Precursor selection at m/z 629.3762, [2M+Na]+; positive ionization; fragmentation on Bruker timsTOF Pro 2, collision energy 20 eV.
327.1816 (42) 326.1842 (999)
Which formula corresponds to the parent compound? C17H25N3O2
Assign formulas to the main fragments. 326.1842 C17H25N3NaO2+
